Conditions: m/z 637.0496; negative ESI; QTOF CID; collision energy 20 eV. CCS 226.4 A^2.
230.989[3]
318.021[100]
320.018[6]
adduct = [2M-H]-
formula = C12H14ClNO5S
smiles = CC1Cc2cc(S(=O)(=O)N(C)CC(=O)O)cc(Cl)c2O1
name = 2-(N-methyl-7-chloro-2-methyl-2,3-dihydro-1-benzofuran-5-sulfonamido)acetic acid
